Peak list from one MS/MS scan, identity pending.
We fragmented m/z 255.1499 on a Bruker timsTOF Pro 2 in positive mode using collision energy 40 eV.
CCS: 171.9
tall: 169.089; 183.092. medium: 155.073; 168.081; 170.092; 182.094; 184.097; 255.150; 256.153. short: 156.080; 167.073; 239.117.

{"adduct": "[M+H]+", "neutral_mass": "254.1419", "formula": "C16H18N2O", "smiles": "CC(C)C(=O)NCc1ccc(-c2cccnc2)cc1"}
